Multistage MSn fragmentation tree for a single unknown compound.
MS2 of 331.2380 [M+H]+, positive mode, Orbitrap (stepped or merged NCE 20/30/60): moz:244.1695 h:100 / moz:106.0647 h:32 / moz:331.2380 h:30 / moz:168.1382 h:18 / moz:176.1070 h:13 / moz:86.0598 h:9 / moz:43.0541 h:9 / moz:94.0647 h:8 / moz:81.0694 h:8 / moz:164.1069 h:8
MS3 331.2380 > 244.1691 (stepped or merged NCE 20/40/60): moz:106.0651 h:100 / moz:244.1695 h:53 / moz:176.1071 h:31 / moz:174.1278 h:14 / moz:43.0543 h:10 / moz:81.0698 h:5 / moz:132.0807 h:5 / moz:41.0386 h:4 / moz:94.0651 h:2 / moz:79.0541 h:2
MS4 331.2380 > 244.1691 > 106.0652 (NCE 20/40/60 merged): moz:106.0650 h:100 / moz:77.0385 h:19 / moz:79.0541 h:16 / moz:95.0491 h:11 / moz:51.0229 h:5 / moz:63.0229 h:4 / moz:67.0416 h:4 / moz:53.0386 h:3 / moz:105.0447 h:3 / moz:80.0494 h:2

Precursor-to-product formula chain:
C20H31N2O2+ -(C4H9NO)-> C16H22NO+ -(C9H14O)-> C7H8N+
1. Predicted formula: C20H30N2O2
2. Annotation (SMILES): O=C(Nc1ccc(C2(C(=O)NC(C)C)CCCCC2)cc1)C(C)C
